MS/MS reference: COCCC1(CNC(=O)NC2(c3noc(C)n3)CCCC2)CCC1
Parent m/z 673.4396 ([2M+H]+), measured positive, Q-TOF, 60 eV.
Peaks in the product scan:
```
67.0540 = 25 C5H7+
84.0805 = 132 C5H10N+
95.0854 = 274 C7H11+
109.0762 = 445 C6H9N2+
127.1110 = 20 C8H15O+
138.0897 = 43 C8H12NO+
151.0862 = 999 C8H11N2O+
168.1133 = 574 C8H14N3O+
```
CCS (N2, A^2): 259.4
